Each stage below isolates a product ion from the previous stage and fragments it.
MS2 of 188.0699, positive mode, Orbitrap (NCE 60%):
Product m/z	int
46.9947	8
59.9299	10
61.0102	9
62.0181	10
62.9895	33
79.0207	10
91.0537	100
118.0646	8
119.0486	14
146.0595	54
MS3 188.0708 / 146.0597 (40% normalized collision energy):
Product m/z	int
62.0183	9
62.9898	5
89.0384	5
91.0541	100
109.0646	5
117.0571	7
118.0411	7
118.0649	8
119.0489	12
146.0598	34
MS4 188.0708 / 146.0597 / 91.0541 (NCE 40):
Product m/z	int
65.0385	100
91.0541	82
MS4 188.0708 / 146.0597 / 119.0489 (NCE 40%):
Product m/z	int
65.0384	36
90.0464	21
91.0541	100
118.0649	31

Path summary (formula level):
C11H10NO2+, minus C2H2O gives C9H8NO+, minus C2HNO gives C7H7+
C11H10NO2+, minus C2H2O gives C9H8NO+, minus CHN gives C8H7O+
Name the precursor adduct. [M+H-H2O]+. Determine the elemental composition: C11H11NO3. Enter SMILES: O=C(O)CCN1Cc2ccccc2C1=O.
